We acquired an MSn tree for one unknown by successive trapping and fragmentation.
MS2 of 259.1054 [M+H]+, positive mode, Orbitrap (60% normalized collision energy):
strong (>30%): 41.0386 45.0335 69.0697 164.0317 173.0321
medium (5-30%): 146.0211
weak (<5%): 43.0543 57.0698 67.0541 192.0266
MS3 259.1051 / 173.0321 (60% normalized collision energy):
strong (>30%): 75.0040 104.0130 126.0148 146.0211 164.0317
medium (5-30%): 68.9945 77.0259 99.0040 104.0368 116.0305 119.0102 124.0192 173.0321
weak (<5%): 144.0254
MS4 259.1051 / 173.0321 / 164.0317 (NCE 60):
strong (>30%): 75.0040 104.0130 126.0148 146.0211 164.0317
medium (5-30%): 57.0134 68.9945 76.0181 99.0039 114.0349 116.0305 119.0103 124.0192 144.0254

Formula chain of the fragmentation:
C12H14F3N2O+, minus C5H10O gives C7H4F3N2+
What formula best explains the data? C12H13F3N2O. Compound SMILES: FC(F)(F)c1ccc(C2=NC(C(C)C)CO2)nc1.
